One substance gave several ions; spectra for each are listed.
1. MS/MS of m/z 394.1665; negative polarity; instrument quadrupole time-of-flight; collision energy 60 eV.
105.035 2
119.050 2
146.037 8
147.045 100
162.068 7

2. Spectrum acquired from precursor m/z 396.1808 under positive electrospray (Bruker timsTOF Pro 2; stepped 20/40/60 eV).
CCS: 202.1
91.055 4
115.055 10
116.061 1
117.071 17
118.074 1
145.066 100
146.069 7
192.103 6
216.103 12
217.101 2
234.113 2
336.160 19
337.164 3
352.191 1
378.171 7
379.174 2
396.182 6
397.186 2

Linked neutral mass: 395.1738 from 394.1665 as [M-H]-, 395.1735 from 396.1808 as [M+H]+
FORMULA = C23H25NO5
FRAGMENTS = from the [M-H]- precursor, 162.068 C10H10O2-, 147.045 C9H7O2-, 146.037 C9H6O2-
NAME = 2-[2-(2,3-dihydro-1H-indene-5-carbonyl)-6,7-dimethoxy-1,2,3,4-tetrahydroisoquinolin-1-yl]acetic acid
SMILES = COc1cc2c(cc1OC)C(CC(=O)O)N(C(=O)c1ccc3c(c1)CCC3)CC2
